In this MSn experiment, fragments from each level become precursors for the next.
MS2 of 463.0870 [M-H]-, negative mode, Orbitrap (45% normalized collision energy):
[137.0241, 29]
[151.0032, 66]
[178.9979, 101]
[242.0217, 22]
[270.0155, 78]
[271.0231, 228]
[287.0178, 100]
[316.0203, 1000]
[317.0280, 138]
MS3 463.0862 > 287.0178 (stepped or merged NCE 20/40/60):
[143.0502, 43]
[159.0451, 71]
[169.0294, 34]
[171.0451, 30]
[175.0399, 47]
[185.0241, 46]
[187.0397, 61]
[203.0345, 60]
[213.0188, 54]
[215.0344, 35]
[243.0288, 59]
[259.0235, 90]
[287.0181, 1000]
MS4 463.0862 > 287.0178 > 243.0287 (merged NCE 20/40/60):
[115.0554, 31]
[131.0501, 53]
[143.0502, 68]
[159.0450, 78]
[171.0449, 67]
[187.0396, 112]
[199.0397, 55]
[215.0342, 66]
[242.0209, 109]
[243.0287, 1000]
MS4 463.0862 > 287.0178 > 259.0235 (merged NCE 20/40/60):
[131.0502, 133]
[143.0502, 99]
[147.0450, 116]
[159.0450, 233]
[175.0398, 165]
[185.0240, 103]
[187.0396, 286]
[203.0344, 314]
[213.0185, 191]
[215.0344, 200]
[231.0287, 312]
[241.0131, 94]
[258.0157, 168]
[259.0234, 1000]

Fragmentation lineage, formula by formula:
C21H19O12- -(C7H12O5)-> C14H7O7- -(CO2)-> C13H7O5-
C21H19O12- -(C7H12O5)-> C14H7O7- -(CO)-> C13H7O6-
formula	C21H20O12
smiles	CC1OC(Oc2c(-c3cc(O)c(O)c(O)c3)oc3cc(O)cc(O)c3c2=O)C(O)C(O)C1O
name	Myricitrin
